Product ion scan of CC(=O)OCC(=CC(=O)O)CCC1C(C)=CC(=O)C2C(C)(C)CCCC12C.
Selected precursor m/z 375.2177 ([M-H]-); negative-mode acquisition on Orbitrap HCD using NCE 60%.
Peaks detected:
217.159; 9% | 205.159; 21% | 203.143; 6% | 189.128; 38% | 113.060; 3% | 98.037; 4% | 97.029; 2% | 95.050; 17% | 80.026; 2% | 71.050; 11% | 69.034; 4% | 59.013; 100% | 57.034; 3% | 41.003; 4%
